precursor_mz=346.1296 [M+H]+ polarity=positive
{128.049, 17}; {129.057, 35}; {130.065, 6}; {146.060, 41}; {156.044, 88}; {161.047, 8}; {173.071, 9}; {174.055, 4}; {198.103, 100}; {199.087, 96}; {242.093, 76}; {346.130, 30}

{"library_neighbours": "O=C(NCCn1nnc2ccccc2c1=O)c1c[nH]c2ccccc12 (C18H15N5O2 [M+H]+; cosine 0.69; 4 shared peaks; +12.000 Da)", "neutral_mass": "345.1226", "formula": "C19H15N5O2", "fragments": "199.087 C12H11N2O+; 156.044 C10H6NO+; 129.057 C9H7N+", "smiles": "O=C(NCCn1nnc2ccccc2c1=O)c1ccc2ncccc2c1", "instrument": "Orbitrap ID-X", "collision_energy": "NCE 20/30/60 merged"}
